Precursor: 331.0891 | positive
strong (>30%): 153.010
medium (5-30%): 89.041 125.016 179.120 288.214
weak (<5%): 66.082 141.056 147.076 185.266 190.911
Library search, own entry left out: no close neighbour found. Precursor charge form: [M+H]+. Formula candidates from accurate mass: C12H18N4O3S2 (-0.6 ppm), C11H18Cl2F2N4O (-2.3 ppm), C14H19ClN2O3S (+4.0 ppm), C18H19O2PS (-7.6 ppm); 84 CHNOPSFCl formulas within 10 ppm. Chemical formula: C14H19ClN2O3S. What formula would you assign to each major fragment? 153.010 C8H6ClO+, 125.016 C7H6Cl+. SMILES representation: CCNS(=O)(=O)C1CCN(C(=O)c2ccc(Cl)cc2C)C1. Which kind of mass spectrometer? Bruker timsTOF Pro 2. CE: 20/40/60 eV combined. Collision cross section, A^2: 169.8.
